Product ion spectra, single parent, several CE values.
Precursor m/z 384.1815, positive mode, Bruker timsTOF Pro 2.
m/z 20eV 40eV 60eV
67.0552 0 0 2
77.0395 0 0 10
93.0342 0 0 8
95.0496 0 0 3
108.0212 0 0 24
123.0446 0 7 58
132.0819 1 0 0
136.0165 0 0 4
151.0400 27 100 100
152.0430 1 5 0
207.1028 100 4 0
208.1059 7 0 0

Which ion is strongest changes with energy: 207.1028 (C12H15O3+) at the low end, 151.0400 (C8H7O3+) at the high end.
1. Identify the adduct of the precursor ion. [M+H]+
2. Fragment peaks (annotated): 207.1028 C12H15O3+; 151.0400 C8H7O3+; 123.0446 C7H7O2+; 77.0395 C6H5+
3. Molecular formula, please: C22H25NO5
4. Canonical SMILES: COc1cc(C(=O)NC2(C(=O)O)Cc3ccccc3C2)ccc1OCC(C)C
5. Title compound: 2-[3-methoxy-4-(2-methylpropoxy)benzamido]-2,3-dihydro-1H-indene-2-carboxylic acid
